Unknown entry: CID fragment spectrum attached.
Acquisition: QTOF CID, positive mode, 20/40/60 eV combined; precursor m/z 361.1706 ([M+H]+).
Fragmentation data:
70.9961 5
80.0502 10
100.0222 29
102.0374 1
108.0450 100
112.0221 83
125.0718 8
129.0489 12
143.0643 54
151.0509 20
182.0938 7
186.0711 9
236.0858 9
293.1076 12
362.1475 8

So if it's [M+H]+, the molecule itself is 361.1706 - 1.0073 = 360.1633 Da.
Within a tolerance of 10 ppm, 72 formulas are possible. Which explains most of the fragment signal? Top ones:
C15H25FN4O3S +0.5 ppm, 95%
C16H29N2O3PS -0.9 ppm, 95%
C17H29ClN2O2S -1.4 ppm, 90%
C18H24N4O2S +3.7 ppm, 98%
Fragment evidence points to C18H24N4O2S; deviation +3.7 ppm, 9 rings plus double bonds.
Annotated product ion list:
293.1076 C13H17N4O2S+, loss of C5H8
186.0711 C7H12N3OS+, loss of C11H13NO
151.0509 C7H7N2O2+, loss of C11H18N2S
143.0643 C6H11N2S+, loss of C12H14N2O2
129.0489 C5H9N2S+, loss of C13H16N2O2
112.0221 C5H6NS+, loss of C13H19N3O2
108.0450 C6H6NO+, loss of C12H19N3OS
100.0222 C4H6NS+, loss of C14H19N3O2
80.0502 C5H6N+, loss of C13H19N3O2S
Cleavage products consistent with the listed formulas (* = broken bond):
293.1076 *Oc1ncccc1CNC(=O)N(C)Cc1cnc(C)s1
186.0711 *NC(=O)N(C)Cc1cnc(C)s1
151.0509 *Oc1ncccc1CNC(*)=O
143.0643 *N(C)Cc1cnc(C)s1
What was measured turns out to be Cc1ncc(CN(C)C(=O)NCc2cccnc2OC2CCCC2)s1, i.e. C18H24N4O2S.
